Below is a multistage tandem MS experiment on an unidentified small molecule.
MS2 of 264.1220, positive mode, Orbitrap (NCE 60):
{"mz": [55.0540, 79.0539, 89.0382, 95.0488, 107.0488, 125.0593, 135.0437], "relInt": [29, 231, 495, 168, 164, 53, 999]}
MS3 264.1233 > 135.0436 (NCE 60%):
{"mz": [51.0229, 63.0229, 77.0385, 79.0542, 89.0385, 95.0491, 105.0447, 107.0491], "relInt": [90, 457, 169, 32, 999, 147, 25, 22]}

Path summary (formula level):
C14H18NO4+ -(C6H11NO2)-> C8H7O2+
Which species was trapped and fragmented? [M+H]+. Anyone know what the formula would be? C14H17NO4. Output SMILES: O=C(NCC1(C(=O)O)CCC1)c1ccc(CO)cc1.
